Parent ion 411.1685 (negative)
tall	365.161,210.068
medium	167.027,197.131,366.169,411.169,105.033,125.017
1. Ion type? [M+HCOO]-
2. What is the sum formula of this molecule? C19H27ClN2O3
3. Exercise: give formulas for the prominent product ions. 365.161 C19H26ClN2O3-; 210.068 C11H13ClNO-; 167.027 C9H8ClO-
4. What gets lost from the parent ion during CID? CH2O2 (formic acid from the adduct) to 365.161
5. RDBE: 7
6. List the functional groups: urea; benzene ring; morpholine; aryl chloride
7. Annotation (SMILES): CC1C(c2cccc(Cl)c2)OCCN1C(=O)NCCC1CCCOC1
8. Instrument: Bruker timsTOF Pro 2
9. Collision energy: stepped 20/40/60 eV
10. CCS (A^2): 197.8
